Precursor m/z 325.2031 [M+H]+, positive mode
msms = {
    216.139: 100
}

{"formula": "C19H24N4O", "precursor_ion": "C19H25N4O+", "fragments": "216.139 C14H18NO+", "smiles": "Cc1ccccc1CC(=O)N1CCCC1Cn1cc(C2CC2)nn1", "instrument": "Bruker timsTOF Pro 2", "collision_energy": "20 eV", "ccs": "169.8"}
